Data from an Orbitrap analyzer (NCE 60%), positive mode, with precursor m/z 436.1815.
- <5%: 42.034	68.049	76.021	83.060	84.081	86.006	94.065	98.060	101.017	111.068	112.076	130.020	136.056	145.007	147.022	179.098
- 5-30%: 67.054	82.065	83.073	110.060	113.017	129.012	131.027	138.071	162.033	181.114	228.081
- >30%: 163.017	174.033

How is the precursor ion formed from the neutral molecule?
[M+H]+
Give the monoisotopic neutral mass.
435.1740
Suggest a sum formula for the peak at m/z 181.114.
C10H14FN2+
Loss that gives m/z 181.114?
C10H13N3O3S
MolecularFormula:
C20H26FN5O3S
Top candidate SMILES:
Cn1cnc(S(=O)(=O)N2CCC(C(=O)N3CCN(c4ccc(F)cc4)CC3)CC2)c1
Name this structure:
1-(4-FLUOROPHENYL)-4-{1-[(1-METHYL-1H-IMIDAZOL-4-YL)SULFONYL]PIPERIDINE-4-CARBONYL}PIPERAZINE
